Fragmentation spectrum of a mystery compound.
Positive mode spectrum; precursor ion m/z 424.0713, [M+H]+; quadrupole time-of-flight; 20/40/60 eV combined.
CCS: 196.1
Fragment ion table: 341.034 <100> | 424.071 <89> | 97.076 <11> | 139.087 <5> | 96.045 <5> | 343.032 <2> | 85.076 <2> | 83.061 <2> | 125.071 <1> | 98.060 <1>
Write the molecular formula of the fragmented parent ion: C16H18ClF3N3O3S+
Fragment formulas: 341.034 C12H13ClF3N2O2S+; 139.087 C7H11N2O+; 97.076 C5H9N2+; 96.045 C5H6NO+
Precursor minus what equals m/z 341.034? C4H5NO
Which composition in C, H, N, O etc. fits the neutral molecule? C16H17ClF3N3O3S
Elucidated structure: Cc1cc(CN2CCN(S(=O)(=O)c3ccc(Cl)c(C(F)(F)F)c3)CC2)on1
